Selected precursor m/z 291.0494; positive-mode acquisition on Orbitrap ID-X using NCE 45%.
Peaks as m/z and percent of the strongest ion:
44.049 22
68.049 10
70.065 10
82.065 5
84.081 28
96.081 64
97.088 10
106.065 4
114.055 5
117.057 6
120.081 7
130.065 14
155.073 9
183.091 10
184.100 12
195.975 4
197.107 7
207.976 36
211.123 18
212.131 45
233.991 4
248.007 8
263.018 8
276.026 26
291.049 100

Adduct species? [M+H-H2O]+. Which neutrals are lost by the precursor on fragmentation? Br (a bromine radical) to 212.131. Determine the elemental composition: C14H17BrN2O. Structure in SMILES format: CN1CCCC1C(O)c1c[nH]c2ccc(Br)cc12.
